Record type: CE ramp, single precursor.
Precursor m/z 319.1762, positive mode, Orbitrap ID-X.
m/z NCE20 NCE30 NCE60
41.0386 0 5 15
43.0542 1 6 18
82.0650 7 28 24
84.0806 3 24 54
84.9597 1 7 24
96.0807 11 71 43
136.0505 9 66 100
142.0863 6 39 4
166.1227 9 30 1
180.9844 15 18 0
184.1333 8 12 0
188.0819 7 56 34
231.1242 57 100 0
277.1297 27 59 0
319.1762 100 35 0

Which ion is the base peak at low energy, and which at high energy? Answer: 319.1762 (C16H23N4O3+) and 136.0505 (C6H6N3O+), respectively.
1. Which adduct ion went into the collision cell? [M+H]+
2. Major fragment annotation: 277.1297 C13H17N4O3+, 231.1242 C12H15N4O+, 188.0819 C10H10N3O+, 184.1333 C10H18NO2+, 166.1227 C10H16NO+, 142.0863 C7H12NO2+, 136.0505 C6H6N3O+, 96.0807 C6H10N+
3. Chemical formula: C16H22N4O3
4. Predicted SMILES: CCCOCC(=O)N1CCC(n2c(=O)[nH]c3cccnc32)CC1
